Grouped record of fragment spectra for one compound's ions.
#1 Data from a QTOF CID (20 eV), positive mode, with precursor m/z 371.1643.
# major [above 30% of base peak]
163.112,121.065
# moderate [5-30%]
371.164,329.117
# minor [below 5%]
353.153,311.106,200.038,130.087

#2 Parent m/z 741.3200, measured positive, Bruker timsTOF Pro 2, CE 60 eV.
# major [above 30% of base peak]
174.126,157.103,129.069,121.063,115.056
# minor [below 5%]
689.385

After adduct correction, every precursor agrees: 370.1570 from 371.1643 as [M+H]+, 370.1564 from 741.3200 as [2M+H]+.
What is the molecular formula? C17H26N2O5S. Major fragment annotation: from the [2M+H]+ precursor, 129.069 C10H9+, 121.063 C8H9O+, 115.056 C9H7+. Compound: 1-({2-[4-(propan-2-yloxy)phenyl]ethyl}sulfamoyl)piperidine-4-carboxylic acid. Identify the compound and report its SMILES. CC(C)Oc1ccc(CCNS(=O)(=O)N2CCC(C(=O)O)CC2)cc1.
